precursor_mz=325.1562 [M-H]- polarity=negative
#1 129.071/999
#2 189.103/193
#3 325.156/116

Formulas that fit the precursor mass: C19H22N2O3 (+1.3 ppm), C9H20F2N8O3 (+2.6 ppm), C12H27N2O6P (+8.6 ppm), C17H21F3N2O (+8.8 ppm), C15H18N8O (+9.6 ppm); 39 CHNOPSFCl formulas within 10 ppm. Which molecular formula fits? C19H22N2O3. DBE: 10. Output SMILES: COc1cc(CNC(=O)NC2(C)Cc3ccccc3C2)ccc1O. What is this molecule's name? 1-[(4-hydroxy-3-methoxyphenyl)methyl]-3-(2-methyl-2,3-dihydro-1H-inden-2-yl)urea. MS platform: Bruker timsTOF Pro 2. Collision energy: 20 eV. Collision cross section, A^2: 180.6.
